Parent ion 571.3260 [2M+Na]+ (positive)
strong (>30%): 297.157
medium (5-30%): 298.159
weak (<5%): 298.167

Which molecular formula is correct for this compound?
C16H22N2O2
Instrument:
Bruker timsTOF Pro 2
Which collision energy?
40 eV
Collision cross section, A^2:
245.9
